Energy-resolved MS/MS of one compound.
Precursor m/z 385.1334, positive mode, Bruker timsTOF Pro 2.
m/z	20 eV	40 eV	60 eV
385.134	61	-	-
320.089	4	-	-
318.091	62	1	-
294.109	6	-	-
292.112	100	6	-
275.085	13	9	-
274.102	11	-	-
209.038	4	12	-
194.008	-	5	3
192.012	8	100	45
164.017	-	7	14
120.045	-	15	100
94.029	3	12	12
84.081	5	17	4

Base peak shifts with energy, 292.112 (C14H18N3O2S+) first, then 120.045 (C7H6NO+) at the top of the ramp.
Question: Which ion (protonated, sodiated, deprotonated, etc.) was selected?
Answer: [M+H]+
Question: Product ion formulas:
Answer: 318.091 C15H16N3O3S+, 292.112 C14H18N3O2S+, 275.085 C14H15N2O2S+, 274.102 C14H16N3OS+, 209.038 C9H9N2O2S+, 192.012 C9H6NO2S+, 164.017 C8H6NOS+, 120.045 C7H6NO+
Question: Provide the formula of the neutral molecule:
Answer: C19H20N4O3S
Question: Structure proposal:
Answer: Cc1ccc(-c2nc(C(=O)N3CCC(NC(=O)c4ccc[nH]4)CC3)cs2)o1
